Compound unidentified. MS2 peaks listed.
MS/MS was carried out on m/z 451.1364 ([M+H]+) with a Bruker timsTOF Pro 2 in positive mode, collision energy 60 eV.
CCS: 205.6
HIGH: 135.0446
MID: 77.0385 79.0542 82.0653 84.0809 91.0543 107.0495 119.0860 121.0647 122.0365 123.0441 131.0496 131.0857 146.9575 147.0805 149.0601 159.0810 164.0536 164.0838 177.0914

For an [M+H]+ ion, the uncharged species has mass 451.1364 - 1.0073 = 450.1291 Da.
Of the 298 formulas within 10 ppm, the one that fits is C21H26N2O5S2 (+1.8 ppm, RDBE 10).
How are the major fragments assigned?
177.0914 C11H13O2+, loss of C10H14N2O3S2
149.0601 C9H9O2+, loss of C12H18N2O3S2
146.9575 C4H3O2S2+, loss of C17H24N2O3
135.0446 C8H7O2+, loss of C13H20N2O3S2
119.0860 C9H11+, loss of C12H16N2O5S2
107.0495 C7H7O+, loss of C14H20N2O4S2
91.0543 C7H7+, loss of C14H20N2O5S2; benzyl/tropylium
84.0809 C5H10N+, loss of C16H17NO5S2; tetrahydropyridinium (piperidine type)
82.0653 C5H8N+, loss of C16H19NO5S2
Cleaved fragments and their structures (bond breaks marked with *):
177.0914 *COc1cccc2c1OC(C)(C)C2
146.9575 *S(=O)(=O)c1cccs1
84.0809 *C1CCN(*)CC1
82.0653 *C1CCN(*)CC1
Spectrum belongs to N-(1-{2-[(2,2-dimethyl-2,3-dihydro-1-benzofuran-7-yl)oxy]acetyl}piperidin-4-yl)thiophene-2-sulfonamide (C21H26N2O5S2); structure given as CC1(C)Cc2cccc(OCC(=O)N3CCC(NS(=O)(=O)c4cccs4)CC3)c2O1.
